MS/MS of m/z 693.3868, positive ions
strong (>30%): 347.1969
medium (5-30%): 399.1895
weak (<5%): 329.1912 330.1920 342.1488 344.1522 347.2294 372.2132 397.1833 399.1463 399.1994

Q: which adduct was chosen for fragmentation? [2M+H]+. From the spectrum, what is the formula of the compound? C19H26N2O4. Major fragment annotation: 347.1969 C19H27N2O4+. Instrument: Bruker timsTOF Pro 2. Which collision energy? 20 eV. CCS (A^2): 254.4.
